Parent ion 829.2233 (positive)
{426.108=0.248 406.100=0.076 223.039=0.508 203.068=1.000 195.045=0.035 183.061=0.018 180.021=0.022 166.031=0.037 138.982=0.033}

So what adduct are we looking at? [2M+Na]+. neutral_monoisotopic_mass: 403.1166. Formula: C20H19F2N3O2S. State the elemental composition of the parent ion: C40H38F4N6NaO4S2+. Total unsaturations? 12. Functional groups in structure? thioether, benzene ring, aryl fluoride. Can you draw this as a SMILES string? O=c1[nH]nc(SC(c2ccc(F)cc2)c2ccc(F)cc2)n1CC1CCCO1. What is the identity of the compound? 3-{[bis(4-fluorophenyl)methyl]sulfanyl}-4-[(oxolan-2-yl)methyl]-4,5-dihydro-1H-1,2,4-triazol-5-one. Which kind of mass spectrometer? Bruker timsTOF Pro 2. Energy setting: 60 eV. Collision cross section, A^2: 289.0.
